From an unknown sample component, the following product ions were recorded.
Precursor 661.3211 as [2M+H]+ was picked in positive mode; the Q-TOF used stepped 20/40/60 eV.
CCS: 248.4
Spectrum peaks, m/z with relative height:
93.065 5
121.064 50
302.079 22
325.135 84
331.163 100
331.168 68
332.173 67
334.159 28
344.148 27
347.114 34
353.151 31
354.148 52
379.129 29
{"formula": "C18H22N2O4", "smiles": "c1cc(OC)ccc1CC1CCN(C(=O)c2cc(OC)no2)CC1"}
